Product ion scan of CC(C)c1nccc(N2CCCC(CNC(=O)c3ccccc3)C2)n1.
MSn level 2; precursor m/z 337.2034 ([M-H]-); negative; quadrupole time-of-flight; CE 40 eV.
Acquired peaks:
# big peaks, > 30 %
136.087 [C7H10N3-],204.150 [C12H18N3-],337.204 [C20H25N4O-]
# mid-size peaks, 5–30 %
120.045 [C7H6NO-],259.158 [C14H19N4O-]
CCS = 193.8
